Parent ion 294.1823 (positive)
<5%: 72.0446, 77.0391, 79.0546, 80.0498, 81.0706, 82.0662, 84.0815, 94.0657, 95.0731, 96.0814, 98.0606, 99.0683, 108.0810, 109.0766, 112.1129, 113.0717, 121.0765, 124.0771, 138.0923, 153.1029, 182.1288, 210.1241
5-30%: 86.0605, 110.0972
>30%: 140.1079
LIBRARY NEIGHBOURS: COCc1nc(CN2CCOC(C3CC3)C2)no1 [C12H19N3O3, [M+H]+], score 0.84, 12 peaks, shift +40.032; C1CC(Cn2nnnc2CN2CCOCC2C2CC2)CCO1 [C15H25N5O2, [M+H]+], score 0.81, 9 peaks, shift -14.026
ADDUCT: [M+H]+
CANDIDATE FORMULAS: C15H23N3O3 (+3.7 ppm), C10H24ClN7O (+6.6 ppm), C9H24N7O2P (+7.2 ppm), C8H20FN9O2 (+9.0 ppm); 14 CHNOPSFCl formulas within 10 ppm
FORMULA: C15H23N3O3
FRAGMENTS: 140.1079 C8H14NO+; 110.0972 C7H12N+; 99.0683 C5H9NO+; 96.0814 C6H10N+; 94.0657 C6H8N+; 86.0605 C4H8NO+
RDBE: 6
SMILES: C1CC(c2nc(CN3CCOC(C4CC4)C3)no2)CCO1
INSTRUMENT: Bruker timsTOF Pro 2
COLLISION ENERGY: 40 eV
